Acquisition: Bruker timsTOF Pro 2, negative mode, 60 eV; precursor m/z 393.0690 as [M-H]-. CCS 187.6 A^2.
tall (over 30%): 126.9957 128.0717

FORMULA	C18H19ClN2O4S
GROUPS	carboxylic acid, amide, benzene ring, pyrrolidine, thiazole, aryl chloride
SMILES	CC1(C(=O)O)CCN(C(=O)Cc2csc(COc3ccc(Cl)cc3)n2)C1
